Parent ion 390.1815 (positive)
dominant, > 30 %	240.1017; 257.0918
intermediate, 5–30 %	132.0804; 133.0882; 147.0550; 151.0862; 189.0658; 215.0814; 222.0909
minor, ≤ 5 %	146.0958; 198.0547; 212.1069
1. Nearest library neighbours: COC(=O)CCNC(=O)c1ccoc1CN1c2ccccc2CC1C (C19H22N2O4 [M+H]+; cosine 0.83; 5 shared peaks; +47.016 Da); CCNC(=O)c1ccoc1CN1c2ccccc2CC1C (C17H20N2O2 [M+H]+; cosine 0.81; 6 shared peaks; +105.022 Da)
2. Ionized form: [M+H]+
3. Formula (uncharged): C23H23N3O3
4. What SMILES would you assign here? c1(CN2c3ccccc3CC2C)occc1C(=O)Nc1ccc(NC(C)=O)cc1
5. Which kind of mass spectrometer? Orbitrap ID-X
6. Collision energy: NCE 30%
